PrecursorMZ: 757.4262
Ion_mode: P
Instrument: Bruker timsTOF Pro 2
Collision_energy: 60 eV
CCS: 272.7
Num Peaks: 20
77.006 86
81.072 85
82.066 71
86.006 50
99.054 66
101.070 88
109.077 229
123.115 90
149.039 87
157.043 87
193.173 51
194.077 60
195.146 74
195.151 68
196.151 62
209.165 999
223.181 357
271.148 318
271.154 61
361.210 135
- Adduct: [2M+H]+
- What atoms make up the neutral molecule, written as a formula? C19H30N4O2S
- Write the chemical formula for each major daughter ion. 271.148 C13H23N2O2S+; 223.181 C13H23N2O+; 209.165 C12H21N2O+
- Proposed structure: CC(NC(=O)CN1CCS(=O)CC1c1cnn(C)c1)C1CC2CCC1C2
